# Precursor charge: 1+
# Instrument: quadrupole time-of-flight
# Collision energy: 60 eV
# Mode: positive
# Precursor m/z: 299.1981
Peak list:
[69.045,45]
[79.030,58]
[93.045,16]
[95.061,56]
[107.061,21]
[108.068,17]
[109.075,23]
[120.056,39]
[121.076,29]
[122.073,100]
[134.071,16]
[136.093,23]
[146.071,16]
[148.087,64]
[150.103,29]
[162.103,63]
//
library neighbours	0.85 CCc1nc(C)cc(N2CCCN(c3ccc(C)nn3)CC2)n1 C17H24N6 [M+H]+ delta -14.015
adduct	[M+H]+
formula	C16H22N6
groups	piperazine, pyrimidine
smiles	CC(C)c1nccc(N2CCN(c3cnccn3)C(C)C2)n1
